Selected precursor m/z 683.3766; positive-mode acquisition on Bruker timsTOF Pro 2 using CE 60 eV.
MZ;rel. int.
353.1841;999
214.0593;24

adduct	[2M+Na]+
formula	C19H26N2O3
fragments	353.1841 C19H26N2NaO3+
